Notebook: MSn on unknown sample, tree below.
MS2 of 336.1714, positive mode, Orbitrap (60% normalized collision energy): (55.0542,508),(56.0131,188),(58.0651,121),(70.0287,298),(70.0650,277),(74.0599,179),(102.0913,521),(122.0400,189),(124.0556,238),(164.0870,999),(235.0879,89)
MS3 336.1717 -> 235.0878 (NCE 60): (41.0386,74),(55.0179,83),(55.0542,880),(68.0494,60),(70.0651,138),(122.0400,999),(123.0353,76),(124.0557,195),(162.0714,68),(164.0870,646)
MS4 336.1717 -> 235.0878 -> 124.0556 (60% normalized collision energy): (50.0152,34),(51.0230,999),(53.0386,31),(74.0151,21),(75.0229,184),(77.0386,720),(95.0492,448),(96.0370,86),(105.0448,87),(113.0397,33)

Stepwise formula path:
C17H23FN3O3+ -(C5H11NO)-> C12H12FN2O2+ -(C5H5NO2)-> C7H7FN+
Adduct: [M+H]+
Formula: C17H22FN3O3
Smiles: O=C(NC1CCCN(c2ccccc2F)C1=O)N1CCCOCC1
